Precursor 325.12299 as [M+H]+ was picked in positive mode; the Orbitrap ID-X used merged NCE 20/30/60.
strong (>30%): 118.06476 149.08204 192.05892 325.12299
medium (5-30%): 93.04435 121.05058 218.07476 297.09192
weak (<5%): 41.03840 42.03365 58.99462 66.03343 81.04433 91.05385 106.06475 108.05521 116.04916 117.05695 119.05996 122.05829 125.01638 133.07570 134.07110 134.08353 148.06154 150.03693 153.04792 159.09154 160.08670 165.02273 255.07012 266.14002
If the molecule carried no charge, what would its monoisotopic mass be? 324.1157
Peak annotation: 297.09192 C14H13N6S+; 93.04435 C5H5N2+; 81.04433 C4H5N2+; 66.03343 C4H4N+
Neutral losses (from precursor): C2H4 (ethylene) to 297.09192
Which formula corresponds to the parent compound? C16H16N6S
Total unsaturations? 12
Putative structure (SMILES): CCn1nc(C)cc1-c1nn2c(-c3ccc(C)cc3)nnc2s1
